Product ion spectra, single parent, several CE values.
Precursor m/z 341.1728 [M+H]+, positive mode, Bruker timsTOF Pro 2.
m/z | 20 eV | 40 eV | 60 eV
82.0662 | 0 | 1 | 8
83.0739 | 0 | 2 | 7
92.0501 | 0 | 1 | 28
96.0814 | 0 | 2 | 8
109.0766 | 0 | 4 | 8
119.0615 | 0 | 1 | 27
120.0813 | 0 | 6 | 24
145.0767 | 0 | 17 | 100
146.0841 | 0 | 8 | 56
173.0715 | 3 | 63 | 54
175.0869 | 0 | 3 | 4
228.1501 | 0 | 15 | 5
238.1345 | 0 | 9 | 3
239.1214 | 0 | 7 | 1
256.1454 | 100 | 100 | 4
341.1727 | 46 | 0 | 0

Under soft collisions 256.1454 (C15H18N3O+) leads; under hard collisions 145.0767 (C9H9N2+) leads.
Q: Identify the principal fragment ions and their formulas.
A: 256.1454 C15H18N3O+; 228.1501 C14H18N3+; 173.0715 C10H9N2O+; 146.0841 C9H10N2+; 145.0767 C9H9N2+; 119.0615 C7H7N2+
Q: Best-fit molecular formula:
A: C17H20N6O2
Q: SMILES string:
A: Cc1ccc2nc(CN3CCCCC3c3nc(=O)[nH][nH]3)cc(=O)n2c1
Q: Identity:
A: 5-[1-({7-methyl-4-oxo-4H-pyrido[1,2-a]pyrimidin-2-yl}methyl)piperidin-2-yl]-2,3-dihydro-1H-1,2,4-triazol-3-one
